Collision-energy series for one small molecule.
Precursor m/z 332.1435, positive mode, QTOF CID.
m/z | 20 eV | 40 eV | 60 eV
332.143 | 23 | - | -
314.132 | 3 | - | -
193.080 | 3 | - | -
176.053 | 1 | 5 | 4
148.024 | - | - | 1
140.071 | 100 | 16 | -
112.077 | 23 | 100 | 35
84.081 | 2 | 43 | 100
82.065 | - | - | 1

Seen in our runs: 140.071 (C7H10NO2+) tops the low-energy scan, 84.081 (C5H10N+) tops the high-energy scan.
- Precursor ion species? [M+H]+
- Write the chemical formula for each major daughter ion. 140.071 C7H10NO2+, 112.077 C6H10NO+, 84.081 C5H10N+
- What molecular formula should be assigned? C17H21N3O2S
- Elucidated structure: O=C(CN1CCCCC1=O)NCCCc1nc2ccccc2s1
